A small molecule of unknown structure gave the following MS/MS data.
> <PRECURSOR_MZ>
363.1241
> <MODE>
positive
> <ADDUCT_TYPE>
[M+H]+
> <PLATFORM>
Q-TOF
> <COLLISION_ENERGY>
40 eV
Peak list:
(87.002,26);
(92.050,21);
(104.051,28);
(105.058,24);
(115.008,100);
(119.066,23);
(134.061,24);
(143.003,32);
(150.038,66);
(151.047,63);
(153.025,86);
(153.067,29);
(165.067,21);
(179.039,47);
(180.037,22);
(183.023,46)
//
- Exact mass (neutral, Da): 362.1161
- Ion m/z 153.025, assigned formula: C5H5N4S+
- Based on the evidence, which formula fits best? C15H18N6O3S
- Connectivity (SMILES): Cc1ccc(NC(=O)CSc2nnnn2C2CCCC2)cc1[N+](=O)[O-]
